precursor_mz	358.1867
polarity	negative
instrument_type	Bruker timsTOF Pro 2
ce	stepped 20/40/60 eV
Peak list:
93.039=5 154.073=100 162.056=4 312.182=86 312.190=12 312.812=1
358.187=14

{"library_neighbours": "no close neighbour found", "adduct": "[M+HCOO]-", "neutral_mass": "313.1903", "candidate_formulas": "C11H28ClN5O3 (+1.4 ppm), C17H23N5O (-5.6 ppm), C12H23N7O3 (+7.2 ppm), C10H25F2N7S (+7.9 ppm), C14H24FN5O2 (-9.3 ppm); 17 CHNOPSFCl formulas within 10 ppm", "formula": "C17H23N5O", "fragments": "312.182 C17H22N5O-, 154.073 C5H8N5O-", "groups": "urea, benzene ring", "smiles": "Cn1ncnc1CNC(=O)NC1(Cc2ccccc2)CCCC1", "name": "1-(1-benzylcyclopentyl)-3-[(1-methyl-1H-1,2,4-triazol-5-yl)methyl]urea"}
